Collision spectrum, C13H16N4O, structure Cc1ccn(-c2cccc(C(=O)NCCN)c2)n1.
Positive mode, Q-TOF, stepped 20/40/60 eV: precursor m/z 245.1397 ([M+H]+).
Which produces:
faint (up to 5%): 77.0380	103.0545	117.0459	131.0603 | moderate (5 to 30%): 89.0390	90.0347	130.0654	142.0525	155.0612	156.0674 | intense (over 30%): 116.0493	157.0763	185.0720	228.1136
CCS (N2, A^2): 167.0
